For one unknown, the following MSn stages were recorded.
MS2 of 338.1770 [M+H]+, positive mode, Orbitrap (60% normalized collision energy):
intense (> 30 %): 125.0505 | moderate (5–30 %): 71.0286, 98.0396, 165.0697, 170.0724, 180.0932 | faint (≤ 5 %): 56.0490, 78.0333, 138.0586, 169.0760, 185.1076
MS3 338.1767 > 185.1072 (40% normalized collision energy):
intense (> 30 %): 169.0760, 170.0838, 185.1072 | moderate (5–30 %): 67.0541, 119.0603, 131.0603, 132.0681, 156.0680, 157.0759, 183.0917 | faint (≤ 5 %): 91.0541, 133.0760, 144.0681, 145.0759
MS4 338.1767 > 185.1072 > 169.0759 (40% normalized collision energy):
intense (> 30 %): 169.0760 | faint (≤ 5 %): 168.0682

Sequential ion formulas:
C19H21FN5+ -(C7H8FN3)-> C12H13N2+ -(CH4)-> C11H9N2+
What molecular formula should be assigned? C19H20FN5
Identify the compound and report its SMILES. CCc1ncnc(N2CC(n3c(C4CC4)nc4ccccc43)C2)c1F
